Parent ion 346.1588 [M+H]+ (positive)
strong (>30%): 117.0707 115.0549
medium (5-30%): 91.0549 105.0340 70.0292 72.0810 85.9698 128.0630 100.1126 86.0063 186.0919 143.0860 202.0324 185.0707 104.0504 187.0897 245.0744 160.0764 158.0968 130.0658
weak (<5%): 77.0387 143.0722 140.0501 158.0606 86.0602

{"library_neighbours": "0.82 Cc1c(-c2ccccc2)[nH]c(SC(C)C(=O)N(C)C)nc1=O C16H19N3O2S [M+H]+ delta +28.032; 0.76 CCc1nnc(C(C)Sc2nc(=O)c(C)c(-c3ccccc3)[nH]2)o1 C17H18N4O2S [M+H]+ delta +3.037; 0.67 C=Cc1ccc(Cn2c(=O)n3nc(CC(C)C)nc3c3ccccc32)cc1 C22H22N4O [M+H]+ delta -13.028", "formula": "C18H23N3O2S", "fragments": "245.0744 C13H13N2OS+, 202.0324 C11H8NOS+, 185.0707 C11H9N2O+, 100.1126 C6H14N+, 86.0602 C4H8NO+, 86.0063 C3H4NS+, 77.0387 C6H5+, 72.0810 C4H10N+", "groups": "amide; thioether; benzene ring; pyrimidine", "smiles": "Cc1c(-c2ccccc2)[nH]c(SC(C)C(=O)N(C)C(C)C)nc1=O", "instrument": "Bruker timsTOF Pro 2", "collision_energy": "60 eV", "ccs": "182.3"}
